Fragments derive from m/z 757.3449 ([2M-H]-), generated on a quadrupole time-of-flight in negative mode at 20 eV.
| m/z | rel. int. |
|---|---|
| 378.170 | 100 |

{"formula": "C19H21N7O2"}
